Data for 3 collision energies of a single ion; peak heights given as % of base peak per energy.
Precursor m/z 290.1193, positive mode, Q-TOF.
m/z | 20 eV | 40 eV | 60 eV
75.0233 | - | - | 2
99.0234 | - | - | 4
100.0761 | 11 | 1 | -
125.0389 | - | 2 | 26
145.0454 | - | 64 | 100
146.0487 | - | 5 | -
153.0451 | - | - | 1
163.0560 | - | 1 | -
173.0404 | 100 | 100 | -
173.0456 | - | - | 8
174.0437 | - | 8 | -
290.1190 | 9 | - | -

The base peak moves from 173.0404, C11H6FO+, at the lowest energy to 145.0454, C10H6F+, at the highest.
Q: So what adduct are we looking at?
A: [M+H]+
Q: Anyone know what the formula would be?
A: C16H16FNO3
Q: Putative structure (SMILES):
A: c1(C(=O)N2CC(O)CC2CO)ccc(F)c2ccccc12
